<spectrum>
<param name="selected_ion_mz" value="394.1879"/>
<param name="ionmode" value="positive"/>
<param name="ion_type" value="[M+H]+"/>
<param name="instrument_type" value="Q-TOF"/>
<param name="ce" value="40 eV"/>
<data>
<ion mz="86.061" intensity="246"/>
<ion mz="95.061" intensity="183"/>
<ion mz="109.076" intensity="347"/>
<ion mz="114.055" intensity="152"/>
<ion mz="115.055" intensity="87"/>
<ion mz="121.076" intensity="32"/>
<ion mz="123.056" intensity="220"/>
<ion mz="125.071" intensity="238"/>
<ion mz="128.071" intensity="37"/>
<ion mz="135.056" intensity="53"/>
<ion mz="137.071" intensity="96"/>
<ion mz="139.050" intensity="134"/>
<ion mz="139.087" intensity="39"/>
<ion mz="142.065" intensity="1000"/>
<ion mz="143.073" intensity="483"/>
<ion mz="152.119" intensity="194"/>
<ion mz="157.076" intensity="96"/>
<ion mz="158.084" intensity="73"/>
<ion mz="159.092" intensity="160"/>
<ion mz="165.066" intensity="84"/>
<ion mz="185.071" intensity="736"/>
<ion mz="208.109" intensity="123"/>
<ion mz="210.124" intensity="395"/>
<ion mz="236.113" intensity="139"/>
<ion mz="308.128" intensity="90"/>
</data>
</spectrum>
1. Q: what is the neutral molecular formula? C21H23N5O3
2. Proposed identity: rac-(2R,3S)-4-ethyl-3-(1-methyl-1H-pyrazol-4-yl)-5-oxo-N-[(quinolin-3-yl)methyl]morpholine-2-carboxamide
3. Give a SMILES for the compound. CCN1C(=O)COC(C(=O)NCc2cnc3ccccc3c2)C1c1cnn(C)c1
